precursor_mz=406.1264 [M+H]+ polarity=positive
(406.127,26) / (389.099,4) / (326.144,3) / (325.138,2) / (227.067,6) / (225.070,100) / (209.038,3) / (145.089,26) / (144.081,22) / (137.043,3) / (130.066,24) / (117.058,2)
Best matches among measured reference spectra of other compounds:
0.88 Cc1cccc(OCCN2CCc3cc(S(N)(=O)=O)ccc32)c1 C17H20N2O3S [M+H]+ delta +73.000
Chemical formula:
C19H23N3O3S2
Loss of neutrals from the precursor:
H3N (ammonia) to 389.099
Can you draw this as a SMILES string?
CC1Cc2cc(S(N)(=O)=O)ccc2N1CC(=O)N1CCCC1c1cccs1
Instrument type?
Bruker timsTOF Pro 2
Energy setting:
stepped 20/40/60 eV
CCS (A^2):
195.0
